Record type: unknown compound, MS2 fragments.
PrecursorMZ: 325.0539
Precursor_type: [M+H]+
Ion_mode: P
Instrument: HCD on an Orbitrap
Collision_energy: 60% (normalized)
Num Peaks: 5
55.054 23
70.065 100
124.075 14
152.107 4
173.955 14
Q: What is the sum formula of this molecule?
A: C14H17BrN2O2
Q: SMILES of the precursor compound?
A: O=C(C1CCC1)N1CCC(Oc2ccc(Br)cn2)C1
